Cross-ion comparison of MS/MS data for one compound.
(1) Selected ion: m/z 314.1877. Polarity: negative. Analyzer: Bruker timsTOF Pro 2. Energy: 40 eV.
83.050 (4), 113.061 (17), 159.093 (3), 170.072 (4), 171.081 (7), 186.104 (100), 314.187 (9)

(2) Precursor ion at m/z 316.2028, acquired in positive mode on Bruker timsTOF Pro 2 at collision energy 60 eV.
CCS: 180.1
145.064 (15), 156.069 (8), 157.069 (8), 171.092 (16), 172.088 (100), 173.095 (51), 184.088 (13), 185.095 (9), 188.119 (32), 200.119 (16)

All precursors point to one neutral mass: 315.1950 from 314.1877 as [M-H]-, 315.1955 from 316.2028 as [M+H]+.
Anyone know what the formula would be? C18H25N3O2. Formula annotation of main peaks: from the [M+H]+ precursor, 200.119 C12H14N3+, 188.119 C11H14N3+, 184.088 C11H10N3+, 172.088 C10H10N3+, 171.092 C11H11N2+. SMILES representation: C1CC(CO)(CNc2ncnc3ccc(C(C)C)cc23)CCO1.
